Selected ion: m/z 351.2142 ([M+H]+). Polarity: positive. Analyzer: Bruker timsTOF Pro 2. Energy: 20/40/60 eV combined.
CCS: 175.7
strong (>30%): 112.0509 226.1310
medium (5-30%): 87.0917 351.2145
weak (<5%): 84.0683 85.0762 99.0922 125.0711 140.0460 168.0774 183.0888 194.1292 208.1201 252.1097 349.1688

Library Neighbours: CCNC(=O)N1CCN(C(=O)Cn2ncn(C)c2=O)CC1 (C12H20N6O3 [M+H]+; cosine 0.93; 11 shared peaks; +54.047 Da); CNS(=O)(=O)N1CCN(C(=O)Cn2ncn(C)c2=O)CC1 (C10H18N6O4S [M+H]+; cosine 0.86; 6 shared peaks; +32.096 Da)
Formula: C16H26N6O3
Groups: amide, urea, piperazine
Smiles: Cn1cnn(CC(=O)N2CCN(C(=O)NC3CCCCC3)CC2)c1=O
